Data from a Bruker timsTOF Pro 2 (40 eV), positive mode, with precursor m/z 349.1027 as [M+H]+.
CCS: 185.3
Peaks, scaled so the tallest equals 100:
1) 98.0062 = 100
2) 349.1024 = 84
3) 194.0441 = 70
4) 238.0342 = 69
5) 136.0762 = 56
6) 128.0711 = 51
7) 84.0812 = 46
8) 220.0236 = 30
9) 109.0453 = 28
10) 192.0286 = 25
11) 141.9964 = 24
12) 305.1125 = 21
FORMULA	C17H17FN2O3S
SMILES	O=C(O)C1CCCCN1C(=O)c1cnc(Cc2ccc(F)cc2)s1
NAME	(2R)-1-{2-[(4-fluorophenyl)methyl]-1,3-thiazole-5-carbonyl}piperidine-2-carboxylic acid
